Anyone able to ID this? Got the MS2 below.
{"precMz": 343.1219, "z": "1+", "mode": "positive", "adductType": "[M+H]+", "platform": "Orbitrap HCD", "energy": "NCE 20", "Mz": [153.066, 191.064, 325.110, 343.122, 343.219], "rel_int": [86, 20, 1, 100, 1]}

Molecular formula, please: C17H18N4O2S. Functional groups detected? amide; thiophene; pyrazole. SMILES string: Cc1cc(C(=O)NCCn2nc(-c3cccs3)cc2C2CC2)no1.
